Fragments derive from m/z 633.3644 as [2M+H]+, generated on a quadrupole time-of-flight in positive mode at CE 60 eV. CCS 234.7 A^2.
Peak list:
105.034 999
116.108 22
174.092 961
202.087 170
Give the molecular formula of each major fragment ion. 202.087 C12H12NO2+, 174.092 C11H12NO+, 105.034 C7H5O+
Provide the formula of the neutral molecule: C18H24N2O3
Identify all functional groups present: amide; alcohol; benzene ring; piperidine; pyrrolidine
Structural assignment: O=C(C1CCCN1C(=O)c1ccccc1)N1CCC(CO)CC1
